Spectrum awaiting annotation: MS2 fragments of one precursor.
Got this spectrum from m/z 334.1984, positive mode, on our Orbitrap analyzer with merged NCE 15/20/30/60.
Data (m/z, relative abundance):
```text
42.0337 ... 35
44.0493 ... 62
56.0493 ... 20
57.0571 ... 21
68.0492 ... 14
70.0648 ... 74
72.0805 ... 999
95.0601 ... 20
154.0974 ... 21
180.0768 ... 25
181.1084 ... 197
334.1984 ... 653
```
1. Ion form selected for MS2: [M+H]+
2. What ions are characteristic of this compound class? 70.0648 = pyrrolinium (proline/pyrrolidine immonium)
3. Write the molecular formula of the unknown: C15H23N7O2
4. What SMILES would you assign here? o1nc(C2CCN(C(=O)Nc3cnn(CCN(C)C)c3)C2)nc1C
